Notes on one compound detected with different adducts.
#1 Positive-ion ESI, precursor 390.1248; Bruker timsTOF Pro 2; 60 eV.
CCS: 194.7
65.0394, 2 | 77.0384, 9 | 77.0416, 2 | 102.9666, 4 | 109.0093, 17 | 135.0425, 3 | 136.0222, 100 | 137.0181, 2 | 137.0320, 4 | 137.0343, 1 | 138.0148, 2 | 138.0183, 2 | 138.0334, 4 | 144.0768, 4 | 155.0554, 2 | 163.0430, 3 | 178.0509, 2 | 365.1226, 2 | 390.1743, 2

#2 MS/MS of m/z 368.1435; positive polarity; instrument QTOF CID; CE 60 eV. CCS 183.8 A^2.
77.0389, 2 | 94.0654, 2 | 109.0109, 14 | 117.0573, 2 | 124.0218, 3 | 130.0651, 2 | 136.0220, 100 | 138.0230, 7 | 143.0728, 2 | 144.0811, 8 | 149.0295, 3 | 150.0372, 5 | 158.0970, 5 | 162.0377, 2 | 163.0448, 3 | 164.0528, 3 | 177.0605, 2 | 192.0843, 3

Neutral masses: 367.1356 from 390.1248 as [M+Na]+, 367.1362 from 368.1435 as [M+H]+.
{"formula": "C20H21N3O2S", "fragments": "from the [M+H]+ precursor, 158.0970 C11H12N+; 150.0372 C8H8NS+; 144.0811 C10H10N+; 136.0220 C7H6NS+; 109.0109 C6H5S+", "smiles": "COc1ccccc1-c1nnc(CN2c3ccccc3SC(C)C2C)o1"}
